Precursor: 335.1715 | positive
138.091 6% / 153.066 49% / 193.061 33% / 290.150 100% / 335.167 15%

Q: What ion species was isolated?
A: [M+H]+
Q: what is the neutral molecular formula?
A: C16H22N4O4
Q: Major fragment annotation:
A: 290.150 C15H20N3O3+; 193.061 C9H9N2O3+; 153.066 C7H9N2O2+; 138.091 C8H12NO+
Q: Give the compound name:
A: methyl 6-{2-[(1-carbamoylcyclohexyl)amino]acetamido}pyridine-2-carboxylate
Q: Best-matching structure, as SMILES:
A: c1(NC(=O)CNC2(C(N)=O)CCCCC2)cccc(C(=O)OC)n1
Q: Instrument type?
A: Orbitrap ID-X
Q: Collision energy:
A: NCE 20
